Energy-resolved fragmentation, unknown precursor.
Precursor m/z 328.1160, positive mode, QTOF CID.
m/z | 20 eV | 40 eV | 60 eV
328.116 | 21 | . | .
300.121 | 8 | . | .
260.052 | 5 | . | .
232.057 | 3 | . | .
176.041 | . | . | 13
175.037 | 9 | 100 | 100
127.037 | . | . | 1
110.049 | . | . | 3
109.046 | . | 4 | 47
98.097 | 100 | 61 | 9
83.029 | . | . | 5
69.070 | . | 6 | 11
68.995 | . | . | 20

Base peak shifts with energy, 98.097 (C6H12N+) first, then 175.037 (C8H6F3O+) at the top of the ramp.
Which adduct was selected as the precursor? [M+H-NH3]+. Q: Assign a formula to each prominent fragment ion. 175.037 C8H6F3O+, 98.097 C6H12N+, 69.070 C5H9+, 68.995 CF3+. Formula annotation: C16H19F3N2O3. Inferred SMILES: c1(CC(=O)N(CC(N)=O)C2CCCC2)ccc(OC(F)(F)F)cc1. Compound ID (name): N-(carbamoylmethyl)-N-cyclopentyl-2-[4-(trifluoromethoxy)phenyl]acetamide.
